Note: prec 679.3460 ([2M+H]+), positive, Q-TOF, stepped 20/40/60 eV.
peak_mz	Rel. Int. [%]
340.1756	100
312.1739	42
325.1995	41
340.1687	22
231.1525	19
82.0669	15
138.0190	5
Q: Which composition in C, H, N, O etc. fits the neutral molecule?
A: C18H21N5O2
Q: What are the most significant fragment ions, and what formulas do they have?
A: 340.1756 C18H22N5O2+, 82.0669 C5H8N+
Q: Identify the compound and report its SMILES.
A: c1ccc2c(c1)C(CCN1CCCC1=O)CN2C(=O)c1cnnn1C
